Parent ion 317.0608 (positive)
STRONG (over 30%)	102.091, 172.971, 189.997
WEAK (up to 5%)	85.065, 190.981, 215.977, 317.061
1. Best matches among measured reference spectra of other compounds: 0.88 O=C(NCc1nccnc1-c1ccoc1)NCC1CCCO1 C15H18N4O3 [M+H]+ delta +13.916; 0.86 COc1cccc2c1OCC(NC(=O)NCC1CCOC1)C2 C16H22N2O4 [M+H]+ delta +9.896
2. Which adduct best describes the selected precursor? [M+H]+
3. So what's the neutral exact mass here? 316.0535
4. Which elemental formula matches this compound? C11H17BrN4O2
5. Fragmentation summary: 189.997 C5H9BrN3+, 172.971 C5H6BrN2+, 102.091 C5H12NO+
6. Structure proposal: Cn1cc(Br)c(CNC(=O)NC2CCCOC2)n1
7. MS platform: Orbitrap ID-X
8. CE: 20% (normalized)
